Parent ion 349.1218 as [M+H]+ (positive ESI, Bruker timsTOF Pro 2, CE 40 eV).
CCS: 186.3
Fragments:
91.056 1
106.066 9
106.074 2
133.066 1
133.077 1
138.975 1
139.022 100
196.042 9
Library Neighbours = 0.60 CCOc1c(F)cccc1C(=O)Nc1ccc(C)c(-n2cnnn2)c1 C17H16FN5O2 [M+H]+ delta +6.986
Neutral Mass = 348.1144
Candidate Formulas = C11H19F3N2O7 (+0.3 ppm), C17H20N2O4S (+0.4 ppm), C9H21FN4O7S (+8.7 ppm); 90 CHNOPSFCl formulas within 10 ppm
Formula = C17H20N2O4S
Rdbe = 9
Groups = amide; methoxy; benzene ring; thiophene
Smiles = c1(C)sc(C(=O)NCC(=O)Nc2cc(OC)cc(OC)c2)cc1C
